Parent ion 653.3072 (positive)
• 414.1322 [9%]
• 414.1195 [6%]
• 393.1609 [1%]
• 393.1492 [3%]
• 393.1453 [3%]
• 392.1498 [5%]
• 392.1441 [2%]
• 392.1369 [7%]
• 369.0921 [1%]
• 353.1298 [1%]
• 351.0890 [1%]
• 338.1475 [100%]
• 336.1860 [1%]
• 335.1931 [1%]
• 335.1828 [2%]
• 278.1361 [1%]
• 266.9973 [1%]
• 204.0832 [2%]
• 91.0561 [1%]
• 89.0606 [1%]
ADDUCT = [2M+Na]+
FORMULA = C17H21N3O3
FRAGMENTS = 338.1475 C17H21N3NaO3+
SMILES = COc1ccc(NC(=O)N(Cc2ccco2)C2CCCC2)cn1
NAME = 3-cyclopentyl-3-[(furan-2-yl)methyl]-1-(6-methoxypyridin-3-yl)urea
INSTRUMENT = Bruker timsTOF Pro 2
COLLISION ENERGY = 20/40/60 eV combined
CCS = 250.9
